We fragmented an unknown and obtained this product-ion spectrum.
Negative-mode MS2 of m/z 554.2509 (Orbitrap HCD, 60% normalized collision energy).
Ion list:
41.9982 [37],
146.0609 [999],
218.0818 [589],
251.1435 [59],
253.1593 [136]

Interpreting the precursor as [M-H]- gives M = 554.2509 + 1.0073, i.e. 555.2582 Da.
Taking C32H36F3NO4 from the 162 candidates at 5 ppm (-2.6 ppm error, RDBE 14).
My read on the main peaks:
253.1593 C18H21O-, loss of C14H14F3NO3
251.1435 C18H19O-, loss of C14H16F3NO3
218.0818 C12H12NO3-, loss of C20H23F3O
146.0609 C9H8NO-, loss of C23H27F3O3
41.9982 CNO-, loss of C31H35F3O3; cyanate
Annotation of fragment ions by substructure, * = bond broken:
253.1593 *Oc1cc(C)c(-c2ccc(C(C)(C)C)cc2)c(C)c1
251.1435 *Oc1cc(C)c(-c2ccc(C(C)(C)C)cc2)c(C)c1
218.0818 *CC(*)c1ccc(C(=O)NCCC(=O)O)cc1
146.0609 *CCNC(=O)c1ccc(*)cc1
Here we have Adomeglivant, C32H36F3NO4, whose SMILES is Cc1cc(OC(CCC(F)(F)F)c2ccc(C(=O)NCCC(=O)O)cc2)cc(C)c1-c1ccc(C(C)(C)C)cc1.
